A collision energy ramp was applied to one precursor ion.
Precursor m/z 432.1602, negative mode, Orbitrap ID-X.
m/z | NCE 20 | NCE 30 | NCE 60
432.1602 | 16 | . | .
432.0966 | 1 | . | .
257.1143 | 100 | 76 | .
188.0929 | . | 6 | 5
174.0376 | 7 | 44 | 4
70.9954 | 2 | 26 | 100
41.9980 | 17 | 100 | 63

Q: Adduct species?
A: [M-H]-
Q: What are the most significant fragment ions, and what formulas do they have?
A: 174.0376 C10H8NS-; 41.9980 CNO-
Q: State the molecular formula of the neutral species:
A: C22H23N7OS
Q: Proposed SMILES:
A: Cc1nc(-c2ccccc2)sc1C(=O)NCCNc1cc(-n2nc(C)cc2C)ncn1
